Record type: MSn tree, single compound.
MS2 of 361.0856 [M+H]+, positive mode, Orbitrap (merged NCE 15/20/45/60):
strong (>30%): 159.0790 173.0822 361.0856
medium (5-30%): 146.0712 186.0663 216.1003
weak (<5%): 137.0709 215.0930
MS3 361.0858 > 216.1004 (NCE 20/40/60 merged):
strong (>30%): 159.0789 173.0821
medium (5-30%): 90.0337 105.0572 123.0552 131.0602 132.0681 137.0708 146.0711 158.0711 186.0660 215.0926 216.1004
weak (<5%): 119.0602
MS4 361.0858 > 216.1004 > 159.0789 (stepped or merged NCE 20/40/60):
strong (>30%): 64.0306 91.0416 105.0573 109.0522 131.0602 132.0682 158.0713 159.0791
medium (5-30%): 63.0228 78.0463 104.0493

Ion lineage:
C17H15ClFN4O2+ -(C6H3ClFO)-> C11H12N4O+ -(C2H3NO)-> C9H9N3+
1. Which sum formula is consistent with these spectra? C17H14ClFN4O2
2. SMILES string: O=C(COc1ccc(F)cc1Cl)NCc1ccc(-n2ccnc2)nc1
